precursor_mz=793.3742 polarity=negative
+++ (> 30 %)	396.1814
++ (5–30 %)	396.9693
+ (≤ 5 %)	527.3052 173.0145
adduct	[2M-H]-
formula	C21H24FN5O2
precursor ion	C42H47F2N10O4-
smiles	CC(=O)NC(Cc1c[nH]c2cc(F)ccc12)C(=O)Nc1c(C)cnn1CC1CC1
instrument	Bruker timsTOF Pro 2
collision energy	stepped 20/40 eV
ccs	269.9
